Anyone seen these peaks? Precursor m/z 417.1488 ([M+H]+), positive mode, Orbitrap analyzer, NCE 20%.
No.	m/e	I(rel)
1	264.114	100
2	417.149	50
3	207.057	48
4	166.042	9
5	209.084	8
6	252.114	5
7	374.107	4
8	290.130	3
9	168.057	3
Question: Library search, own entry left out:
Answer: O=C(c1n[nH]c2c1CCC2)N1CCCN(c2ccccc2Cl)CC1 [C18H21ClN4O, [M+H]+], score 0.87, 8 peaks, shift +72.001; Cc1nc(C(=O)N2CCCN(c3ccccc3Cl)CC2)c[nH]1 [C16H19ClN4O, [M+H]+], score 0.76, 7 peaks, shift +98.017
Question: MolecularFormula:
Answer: C21H22ClFN4O2
Question: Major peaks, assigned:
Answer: 264.114 C13H15FN3O2+, 207.057 C10H8FN2O2+, 166.042 C9H9ClN+
Question: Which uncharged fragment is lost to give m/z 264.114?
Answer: C8H8ClN
Question: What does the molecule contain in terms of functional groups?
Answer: amide, aniline nitrogen, urea, benzene ring, aryl fluoride, aryl chloride
Question: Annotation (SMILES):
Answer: O=C(c1cc(N2CCNC2=O)ccc1F)N1CCCN(c2ccccc2Cl)CC1
